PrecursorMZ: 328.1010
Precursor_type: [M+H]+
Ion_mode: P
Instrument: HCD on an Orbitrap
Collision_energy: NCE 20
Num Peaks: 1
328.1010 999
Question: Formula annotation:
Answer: C18H15ClFN3
